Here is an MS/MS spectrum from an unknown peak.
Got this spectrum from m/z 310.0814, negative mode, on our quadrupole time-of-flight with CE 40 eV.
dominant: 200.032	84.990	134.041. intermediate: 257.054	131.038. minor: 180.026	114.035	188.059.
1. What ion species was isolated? [M-H]-
2. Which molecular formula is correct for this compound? C14H12F3N3O2
3. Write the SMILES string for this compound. CN(CCC#N)C(=O)c1cc2ccc(OC(F)(F)F)cc2[nH]1
4. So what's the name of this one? N-(2-cyanoethyl)-N-methyl-6-(trifluoromethoxy)-1H-indole-2-carboxamide
